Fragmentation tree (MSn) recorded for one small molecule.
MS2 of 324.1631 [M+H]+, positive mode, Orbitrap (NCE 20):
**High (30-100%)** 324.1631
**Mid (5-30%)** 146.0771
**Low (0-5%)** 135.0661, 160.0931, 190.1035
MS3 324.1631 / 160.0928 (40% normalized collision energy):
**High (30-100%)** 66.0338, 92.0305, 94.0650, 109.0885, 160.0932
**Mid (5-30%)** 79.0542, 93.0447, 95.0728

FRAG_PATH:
C15H20F2N5O+, minus C7H8N4O gives C8H12F2N+
1. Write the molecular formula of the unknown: C15H19F2N5O
2. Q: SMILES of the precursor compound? Cc1cncnc1-c1noc(CC2CCN(CC(F)F)CC2)n1
